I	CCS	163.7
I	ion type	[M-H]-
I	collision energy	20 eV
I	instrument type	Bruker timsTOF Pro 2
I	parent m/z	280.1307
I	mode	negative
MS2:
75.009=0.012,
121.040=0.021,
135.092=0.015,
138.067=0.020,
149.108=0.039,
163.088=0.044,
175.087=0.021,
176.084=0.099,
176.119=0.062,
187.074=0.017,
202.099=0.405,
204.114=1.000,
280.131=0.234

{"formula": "C13H19N3O4", "smiles": "N1(C(=O)c2cn(C)nc2C)CCCC1(COC)C(=O)O"}
